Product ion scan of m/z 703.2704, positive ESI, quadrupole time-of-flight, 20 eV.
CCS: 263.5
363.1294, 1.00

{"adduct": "[2M+Na]+", "formula": "C17H19F3N2O2"}
